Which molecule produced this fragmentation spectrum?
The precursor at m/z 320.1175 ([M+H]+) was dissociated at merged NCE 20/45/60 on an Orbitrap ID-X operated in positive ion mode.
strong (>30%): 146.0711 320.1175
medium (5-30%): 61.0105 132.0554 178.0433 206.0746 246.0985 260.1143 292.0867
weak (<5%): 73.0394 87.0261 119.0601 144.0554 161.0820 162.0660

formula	C14H17N5O2S
groups	amide; aniline nitrogen; thioether; pyridine
name	N-({3-[6-(THIOMORPHOLIN-4-YL)PYRIDIN-3-YL]-1,2,4-OXADIAZOL-5-YL}METHYL)ACETAMIDE
smiles	CC(=O)NCc1nc(-c2ccc(N3CCSCC3)nc2)no1
